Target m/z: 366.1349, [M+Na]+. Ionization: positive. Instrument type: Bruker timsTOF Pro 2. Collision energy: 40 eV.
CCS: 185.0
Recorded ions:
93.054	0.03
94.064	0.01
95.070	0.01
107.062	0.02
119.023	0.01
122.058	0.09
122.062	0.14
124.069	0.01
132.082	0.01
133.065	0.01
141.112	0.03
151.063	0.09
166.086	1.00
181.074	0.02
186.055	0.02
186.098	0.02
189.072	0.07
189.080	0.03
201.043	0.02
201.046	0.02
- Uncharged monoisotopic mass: 343.1453
- Possible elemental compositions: C14H19F2N5O3 (+0.2 ppm), C16H25NO5S (+1.0 ppm), C17H21N5OS (-2.9 ppm), C14H22ClF4N3 (+5.4 ppm); 49 CHNOPSFCl formulas within 10 ppm
- Proposed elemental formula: C16H25NO5S
- Precursor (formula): C16H25NNaO5S+
- Rings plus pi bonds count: 5
- Inferred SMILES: COc1cc(C)c(NS(=O)(=O)CCOCC2CCC2)cc1OC
